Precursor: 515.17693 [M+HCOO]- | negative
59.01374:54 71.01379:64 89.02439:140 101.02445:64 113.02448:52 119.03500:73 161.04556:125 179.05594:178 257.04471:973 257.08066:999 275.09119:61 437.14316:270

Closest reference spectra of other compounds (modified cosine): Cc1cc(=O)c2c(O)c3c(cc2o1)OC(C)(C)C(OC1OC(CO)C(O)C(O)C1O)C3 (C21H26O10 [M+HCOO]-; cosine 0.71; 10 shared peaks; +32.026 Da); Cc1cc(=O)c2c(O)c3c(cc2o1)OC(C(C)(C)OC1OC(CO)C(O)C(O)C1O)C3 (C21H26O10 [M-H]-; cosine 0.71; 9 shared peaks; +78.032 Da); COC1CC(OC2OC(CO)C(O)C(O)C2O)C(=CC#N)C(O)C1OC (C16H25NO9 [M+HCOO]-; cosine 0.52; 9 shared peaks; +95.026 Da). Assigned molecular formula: C22H30O11. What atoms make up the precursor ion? C23H31O13-. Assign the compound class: Fatty Acyls / Fatty acyl glycosides. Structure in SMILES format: COc1cc2oc(=O)ccc2c(OC)c1CC(O)C(C)(C)OC1OC(CO)C(O)C(O)C1O. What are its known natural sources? Toddalia asiatica. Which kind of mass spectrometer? Orbitrap ID-X. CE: NCE 20%.
